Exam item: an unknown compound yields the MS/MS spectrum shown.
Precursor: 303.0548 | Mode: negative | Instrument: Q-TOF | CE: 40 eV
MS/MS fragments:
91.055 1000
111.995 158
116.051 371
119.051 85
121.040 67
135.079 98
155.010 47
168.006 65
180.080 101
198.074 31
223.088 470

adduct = [M-H]-
precursor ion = C15H12ClN2O3-
fragments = 223.088 C14H11N2O-, 121.040 C6H5N2O-, 119.051 C8H7O-, 116.051 C8H6N-, 111.995 C5H3ClN-, 91.055 C7H7-
formula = C15H13ClN2O3
smiles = O=C(NC(Cc1ccccc1)C(=O)O)c1cc(Cl)ccn1
